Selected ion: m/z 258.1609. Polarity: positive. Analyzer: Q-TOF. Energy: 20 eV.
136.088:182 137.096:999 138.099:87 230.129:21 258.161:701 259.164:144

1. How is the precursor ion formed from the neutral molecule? [M+H]+
2. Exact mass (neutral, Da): 257.1528
3. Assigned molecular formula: C15H19N3O
4. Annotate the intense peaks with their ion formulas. 137.096 C9H13O+, 136.088 C7H10N3+
5. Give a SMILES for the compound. c1(COc2ccccc2CC)nnc2n1CCCC2
6. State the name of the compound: 3-[(2-ethylphenoxy)methyl]-5H,6H,7H,8H-[1,2,4]triazolo[4,3-a]pyridine
